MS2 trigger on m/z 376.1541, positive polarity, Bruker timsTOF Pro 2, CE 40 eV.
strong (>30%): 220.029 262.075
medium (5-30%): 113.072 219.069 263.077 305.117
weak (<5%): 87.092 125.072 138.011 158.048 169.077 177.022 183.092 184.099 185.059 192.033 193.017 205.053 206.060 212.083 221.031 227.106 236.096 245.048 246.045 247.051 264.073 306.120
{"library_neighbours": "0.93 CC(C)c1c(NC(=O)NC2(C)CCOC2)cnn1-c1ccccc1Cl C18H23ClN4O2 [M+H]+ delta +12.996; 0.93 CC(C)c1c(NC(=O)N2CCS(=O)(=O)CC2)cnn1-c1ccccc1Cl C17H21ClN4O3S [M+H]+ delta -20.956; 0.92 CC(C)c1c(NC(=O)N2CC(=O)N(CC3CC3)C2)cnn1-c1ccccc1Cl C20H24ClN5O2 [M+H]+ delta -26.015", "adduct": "[M+H]+", "neutral_mass": "375.1462", "formula": "C18H22ClN5O2", "fragments": "305.117 C15H18ClN4O+; 262.075 C13H13ClN3O+; 220.029 C10H7ClN3O+; 219.069 C12H12ClN2+; 113.072 C5H9N2O+", "rdbe": "10", "smiles": "c1ccc(-n2ncc(NC(=O)N3CCNC(=O)C3C)c2C(C)C)c(Cl)c1"}
